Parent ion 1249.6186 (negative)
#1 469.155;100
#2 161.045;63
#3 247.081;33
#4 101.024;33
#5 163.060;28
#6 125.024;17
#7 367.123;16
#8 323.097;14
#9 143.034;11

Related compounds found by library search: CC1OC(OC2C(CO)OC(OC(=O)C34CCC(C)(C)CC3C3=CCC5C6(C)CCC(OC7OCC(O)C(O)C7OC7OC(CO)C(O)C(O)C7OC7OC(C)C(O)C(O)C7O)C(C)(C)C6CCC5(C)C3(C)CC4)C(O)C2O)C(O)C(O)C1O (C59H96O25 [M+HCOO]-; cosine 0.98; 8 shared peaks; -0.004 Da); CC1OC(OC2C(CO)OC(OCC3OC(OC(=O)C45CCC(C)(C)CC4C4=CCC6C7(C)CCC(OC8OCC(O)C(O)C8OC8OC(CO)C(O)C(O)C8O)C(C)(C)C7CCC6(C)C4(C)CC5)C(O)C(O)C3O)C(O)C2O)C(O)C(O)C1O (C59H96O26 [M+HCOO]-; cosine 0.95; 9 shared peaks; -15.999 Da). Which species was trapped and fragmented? [M+HCOO]-. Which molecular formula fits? C59H96O25. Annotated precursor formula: C60H97O27-. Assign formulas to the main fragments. 469.155 C18H29O14-, 247.081 C10H15O7-, 161.045 C6H9O5-. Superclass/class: Lipids and lipid-like molecules / Prenol lipids. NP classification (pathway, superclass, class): Terpenoids > Triterpenoids. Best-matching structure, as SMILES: CC1OC(OC2C(CO)OC(OCC3OC(OC(=O)C45CCC(C)(C)CC4C4=CCC6C7(C)CCC(OC8OCC(O)C(O)C8OC8OC(C)C(O)C(O)C8O)C(C)(C)C7CCC6(C)C4(C)CC5)C(O)C(O)C3O)C(O)C2O)C(O)C(O)C1O. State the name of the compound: Hederasaponin B. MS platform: Orbitrap ID-X. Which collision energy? 20% (normalized).
